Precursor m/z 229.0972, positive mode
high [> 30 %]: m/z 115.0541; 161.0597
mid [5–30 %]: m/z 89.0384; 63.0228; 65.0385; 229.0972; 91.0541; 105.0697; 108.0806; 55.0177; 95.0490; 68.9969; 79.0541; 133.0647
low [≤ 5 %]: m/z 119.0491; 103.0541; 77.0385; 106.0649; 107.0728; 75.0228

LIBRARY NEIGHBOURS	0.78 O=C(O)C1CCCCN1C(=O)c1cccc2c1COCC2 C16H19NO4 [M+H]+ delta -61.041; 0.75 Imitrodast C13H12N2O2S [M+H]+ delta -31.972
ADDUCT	[M+H]+
FORMULA	C13H12N2O2
GROUPS	carboxylic acid, benzene ring, imidazole
SMILES	O=C(O)C=Cc1ccc(Cn2ccnc2)cc1
NAME	ozagrel
INSTRUMENT	Orbitrap ID-X, MSn scans merged into one pseudo-MS2
COLLISION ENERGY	NCE 20/30/40/60 merged
